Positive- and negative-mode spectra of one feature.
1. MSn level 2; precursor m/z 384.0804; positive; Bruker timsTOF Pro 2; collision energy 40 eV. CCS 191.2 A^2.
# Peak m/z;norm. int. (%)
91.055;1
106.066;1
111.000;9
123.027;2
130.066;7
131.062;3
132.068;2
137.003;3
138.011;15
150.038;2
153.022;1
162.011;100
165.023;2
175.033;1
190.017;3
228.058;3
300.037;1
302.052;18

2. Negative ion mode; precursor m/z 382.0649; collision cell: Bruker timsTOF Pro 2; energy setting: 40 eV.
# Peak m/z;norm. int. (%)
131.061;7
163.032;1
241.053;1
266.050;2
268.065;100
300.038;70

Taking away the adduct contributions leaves 383.0731 from 384.0804 as [M+H]+; 383.0722 from 382.0649 as [M-H]-.
Assigned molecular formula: C17H14ClN7S. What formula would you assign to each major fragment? from the [M-H]- precursor, 300.038 C15H11ClN3S-, 268.065 C15H11ClN3-. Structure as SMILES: Cc1ccc(-n2c(SCc3nnn[nH]3)nnc2-c2cccc(Cl)c2)cc1.
